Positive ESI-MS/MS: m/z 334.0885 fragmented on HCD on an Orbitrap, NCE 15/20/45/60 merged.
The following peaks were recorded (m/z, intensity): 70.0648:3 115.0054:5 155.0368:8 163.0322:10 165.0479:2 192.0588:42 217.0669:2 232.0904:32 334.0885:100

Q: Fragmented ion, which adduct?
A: [M+H]+
Q: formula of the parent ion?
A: C15H17ClN5S+
Q: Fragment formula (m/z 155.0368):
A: C7H8ClN2+
Q: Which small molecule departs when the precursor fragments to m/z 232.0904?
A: C3H3ClN2
Q: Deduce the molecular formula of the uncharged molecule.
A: C15H16ClN5S
Q: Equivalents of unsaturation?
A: 10
Q: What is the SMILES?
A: Cc1sc2ncnc(N3CC(Cn4cc(Cl)cn4)C3)c2c1C
Q: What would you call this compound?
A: 4-chloro-1-[(1-{5,6-dimethylthieno[2,3-d]pyrimidin-4-yl}azetidin-3-yl)methyl]-1H-pyrazole
